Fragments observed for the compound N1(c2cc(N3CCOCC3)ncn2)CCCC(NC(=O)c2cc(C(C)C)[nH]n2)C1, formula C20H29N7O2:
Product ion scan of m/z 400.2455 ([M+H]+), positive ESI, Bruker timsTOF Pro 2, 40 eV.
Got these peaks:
247.156, 100 C13H19N4O+
400.247, 35 C20H30N7O2+
193.109, 11 C9H13N4O+
219.125, 10 C11H15N4O+
264.183, 10 C13H22N5O+
137.072, 4 C7H9N2O+
220.146, 3 C12H18N3O+
